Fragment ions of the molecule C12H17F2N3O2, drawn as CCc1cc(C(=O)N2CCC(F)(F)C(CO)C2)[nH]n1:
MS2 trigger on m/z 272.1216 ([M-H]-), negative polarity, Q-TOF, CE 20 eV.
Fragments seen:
dominant (> 30 %): [202.0988 [C11H12N3O-] 252.1153 [C12H15FN3O2-] 272.1215 [C12H16F2N3O2-]]
intermediate (5–30 %): [214.0986 [C12H12N3O-] 222.1048 [C11H13FN3O-] 232.1093 [C12H14N3O2-] 234.1050 [C12H13FN3O-]]
minor (≤ 5 %): [95.0615 [C5H7N2-] 138.0675 [C6H8N3O-]]
